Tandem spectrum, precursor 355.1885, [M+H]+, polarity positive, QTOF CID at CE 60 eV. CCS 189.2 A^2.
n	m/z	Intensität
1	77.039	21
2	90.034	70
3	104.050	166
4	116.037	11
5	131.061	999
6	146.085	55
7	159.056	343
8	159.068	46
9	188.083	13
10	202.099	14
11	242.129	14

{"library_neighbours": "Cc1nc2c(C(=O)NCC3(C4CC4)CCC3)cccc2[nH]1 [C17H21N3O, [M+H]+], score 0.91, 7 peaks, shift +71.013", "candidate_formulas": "C18H22N6O2 (+2.3 ppm), C14H30N2O6S (-3.5 ppm), C20H28F2OS (-4.7 ppm), C10H27ClN10S (-4.8 ppm), C13H20F2N10 (-8.0 ppm); 51 CHNOPSFCl formulas within 10 ppm", "formula": "C18H22N6O2", "diagnostic_ions": "77.039 = phenyl", "smiles": "Cc1nc2cc(C(=O)N3CCC(c4nc(N(C)C)no4)CC3)ccc2[nH]1", "name": "N,N-dimethyl-5-[1-(2-methyl-1H-1,3-benzodiazole-5-carbonyl)piperidin-4-yl]-1,2,4-oxadiazol-3-amine"}
